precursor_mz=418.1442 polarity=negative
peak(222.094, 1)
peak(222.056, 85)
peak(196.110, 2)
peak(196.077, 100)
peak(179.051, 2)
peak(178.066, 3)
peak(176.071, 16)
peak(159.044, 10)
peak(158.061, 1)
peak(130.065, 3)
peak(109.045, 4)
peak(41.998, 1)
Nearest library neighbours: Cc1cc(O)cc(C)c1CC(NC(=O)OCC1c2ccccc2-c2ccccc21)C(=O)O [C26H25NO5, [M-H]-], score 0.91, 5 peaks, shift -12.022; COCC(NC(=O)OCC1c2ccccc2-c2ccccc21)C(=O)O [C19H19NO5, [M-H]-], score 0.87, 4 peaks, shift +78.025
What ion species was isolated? [M-H]-
Which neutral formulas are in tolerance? C11H24F6N5O3P (-1.5 ppm), C14H31Cl2N5O3S (-2.4 ppm), C17H26FN3O6S (-2.8 ppm), C13H22FN9O4S (+3.6 ppm), C25H22FNO4 (-4.3 ppm); 74 CHNOPSFCl formulas within 5 ppm
Deduce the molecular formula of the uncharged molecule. C25H22FNO4
The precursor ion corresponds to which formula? C25H21FNO4-
Fragment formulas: 176.071 C10H10NO2-; 159.044 C10H7O2-; 130.065 C9H8N-; 109.045 C7H6F-
Rings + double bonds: 15
In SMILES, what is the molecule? CC(Cc1ccccc1F)(NC(=O)OCC1c2ccccc2-c2ccccc21)C(=O)O
Instrument: Orbitrap ID-X
Collision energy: 20% (normalized)
